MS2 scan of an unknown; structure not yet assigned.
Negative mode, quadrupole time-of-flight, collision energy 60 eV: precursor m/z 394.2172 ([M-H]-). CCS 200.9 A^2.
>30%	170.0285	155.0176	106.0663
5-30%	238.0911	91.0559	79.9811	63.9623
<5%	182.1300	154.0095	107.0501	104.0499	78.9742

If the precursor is [M-H]-, then M = 394.2172 + 1.0073 = 395.2245 Da.
Candidates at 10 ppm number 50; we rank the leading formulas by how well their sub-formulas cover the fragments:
C20H33N3O3S +0.5 ppm, 100%
C14H34N7O2PS +3.2 ppm, 100%
C13H30FN9O2S +4.4 ppm, 99%
C17H34FN3O4S -2.4 ppm, 95%
Result: C20H33N3O3S (+0.5 ppm, RDBE 6). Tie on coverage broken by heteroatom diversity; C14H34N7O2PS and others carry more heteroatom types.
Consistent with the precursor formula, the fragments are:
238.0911 C12H16NO2S-, loss of C8H16N2O
170.0285 C7H8NO2S-, loss of C13H24N2O
155.0176 C7H7O2S-, loss of C13H25N3O
106.0663 C7H8N-, loss of C13H24N2O3S
91.0559 C7H7-, loss of C13H25N3O3S
Suggested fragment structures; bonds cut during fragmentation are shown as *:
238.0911 *C(CC(C)C)NS(=O)(=O)c1ccc(C)cc1
170.0285 *NS(=O)(=O)c1ccc(C)cc1
155.0176 *S(=O)(=O)c1ccc(C)cc1
91.0559 *c1ccc(C)cc1
On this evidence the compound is N-(1-ethylpiperidin-4-yl)-4-methyl-2-(4-methylbenzenesulfonamido)pentanamide (C20H33N3O3S), SMILES CCN1CCC(NC(=O)C(CC(C)C)NS(=O)(=O)c2ccc(C)cc2)CC1.
Spatial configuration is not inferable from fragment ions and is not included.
